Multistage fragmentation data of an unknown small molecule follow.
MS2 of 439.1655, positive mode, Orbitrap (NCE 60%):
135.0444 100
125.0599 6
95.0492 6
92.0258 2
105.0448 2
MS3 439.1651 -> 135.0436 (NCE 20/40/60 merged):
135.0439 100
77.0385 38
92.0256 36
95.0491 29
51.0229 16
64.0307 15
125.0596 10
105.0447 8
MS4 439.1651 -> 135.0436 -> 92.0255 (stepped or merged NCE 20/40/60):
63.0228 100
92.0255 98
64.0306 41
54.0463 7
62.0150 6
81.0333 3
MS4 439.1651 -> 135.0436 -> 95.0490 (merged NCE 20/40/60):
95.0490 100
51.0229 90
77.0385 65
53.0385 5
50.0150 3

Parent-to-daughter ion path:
C27H23N2O4+ -(C19H16N2O2)-> C8H7O2+ -(C2H3O)-> C6H4O+
C27H23N2O4+ -(C19H16N2O2)-> C8H7O2+ -(C2O)-> C6H7O+
ADDUCT	[M+H]+
FORMULA	C27H22N2O4
SMILES	COc1ccc(C(=O)NN2C(=O)C3C4c5ccccc5C(C)(c5ccccc54)C3C2=O)cc1
